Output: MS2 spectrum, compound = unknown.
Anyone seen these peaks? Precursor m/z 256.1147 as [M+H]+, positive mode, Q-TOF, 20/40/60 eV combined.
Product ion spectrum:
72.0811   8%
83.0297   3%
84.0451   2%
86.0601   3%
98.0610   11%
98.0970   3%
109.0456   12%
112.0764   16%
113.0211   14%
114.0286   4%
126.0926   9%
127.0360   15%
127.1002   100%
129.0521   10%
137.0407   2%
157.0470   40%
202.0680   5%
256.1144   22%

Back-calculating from [M+H]+, 256.1147 - 1.0073 yields a neutral mass of 255.1074 Da.
Formula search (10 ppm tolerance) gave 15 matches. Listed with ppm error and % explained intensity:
C13H15F2NO2 +1.3 ppm, 98%
C8H13N7O3 -2.2 ppm, 85%
C7H17N3O7 +3.0 ppm, 73%
C16H14FNO +5.8 ppm, 83%
C9H22NO3PS +6.4 ppm, 83%
m/z 83.0297: C5H4F+ (C13H15F2NO2); unassigned (C8H13N7O3).
Fragments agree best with C13H15F2NO2, which has 6 rings plus double bonds and a +1.3 ppm error.
Key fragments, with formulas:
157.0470 C8H7F2O+, loss of C5H9NO
129.0521 C7H7F2+, loss of C6H9NO2
127.1002 C7H13NO+, loss of C6H3F2O
127.0360 C7H5F2+, loss of C6H11NO2
113.0211 C6H3F2+, loss of C7H13NO2
112.0764 C6H10NO+, loss of C7H6F2O
98.0610 C5H8NO+, loss of C8H8F2O
ID: CC(Oc1ccc(F)c(F)c1)C(=O)NCC1CC1  FORMULA: C13H15F2NO2
